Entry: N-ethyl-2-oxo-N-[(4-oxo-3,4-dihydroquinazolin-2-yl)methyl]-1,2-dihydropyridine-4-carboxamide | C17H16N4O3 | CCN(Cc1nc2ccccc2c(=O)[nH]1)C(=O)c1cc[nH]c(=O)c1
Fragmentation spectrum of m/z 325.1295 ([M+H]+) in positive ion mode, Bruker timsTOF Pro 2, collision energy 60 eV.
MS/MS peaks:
strong (>30%): 94.030 [C5H4NO+] 122.024 [C6H4NO2+] 147.056 [C8H7N2O+]
medium (5-30%): 66.035 [C4H4N+] 67.019 [C4H3O+] 102.035 104.050 120.045 129.045 [C8H5N2+] 130.029 [C8H4NO+] 132.045 174.067 [C9H8N3O+]
